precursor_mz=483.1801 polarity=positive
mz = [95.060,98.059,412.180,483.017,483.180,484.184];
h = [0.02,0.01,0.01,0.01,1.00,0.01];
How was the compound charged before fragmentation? [M+H]+
Neutral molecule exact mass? 482.1736
Which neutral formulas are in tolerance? C23H26N6O4S (-1.7 ppm), C19H37ClF2O5S2 (-2.2 ppm), C23H32ClFN4S2 (-2.6 ppm), C26H28ClFN4S (+4.4 ppm); 164 CHNOPSFCl formulas within 5 ppm
Elemental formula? C23H26N6O4S
Best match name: 1-{2-METHYL-5-[5-(PYRROLIDINE-1-CARBONYL)-1,2,4-OXADIAZOL-3-YL]BENZENESULFONYL}-4-(PYRIDIN-2-YL)PIPERAZINE
SMILES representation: Cc1ccc(-c2noc(C(=O)N3CCCC3)n2)cc1S(=O)(=O)N1CCN(c2ccccn2)CC1
Instrument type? Orbitrap ID-X
Which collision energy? NCE 20%
